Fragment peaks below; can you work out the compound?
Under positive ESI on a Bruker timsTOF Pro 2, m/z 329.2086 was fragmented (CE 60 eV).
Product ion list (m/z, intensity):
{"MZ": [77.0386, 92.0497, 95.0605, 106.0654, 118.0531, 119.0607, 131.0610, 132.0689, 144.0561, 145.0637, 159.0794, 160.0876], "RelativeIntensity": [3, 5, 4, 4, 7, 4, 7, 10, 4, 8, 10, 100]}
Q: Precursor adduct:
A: [M+H]+
Q: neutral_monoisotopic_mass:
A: 328.2012
Q: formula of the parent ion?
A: C17H25N6O+
Q: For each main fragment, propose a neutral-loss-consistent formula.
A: 160.0876 C9H10N3+; 144.0561 C8H6N3+; 132.0689 C8H8N2+; 131.0610 C8H7N2+; 119.0607 C7H7N2+; 118.0531 C7H6N2+; 106.0654 C7H8N+; 92.0497 C6H6N+
Q: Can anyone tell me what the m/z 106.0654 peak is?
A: C7H8N+
Q: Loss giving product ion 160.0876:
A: C8H15N3O
Q: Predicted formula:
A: C17H24N6O
Q: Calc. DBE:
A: 9
Q: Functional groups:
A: tertiary amine, urea, pyridine, piperidine, pyrazole
Q: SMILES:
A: Cc1nn(C)c2ncc(CN3CCCC(N4CCNC4=O)C3)cc12
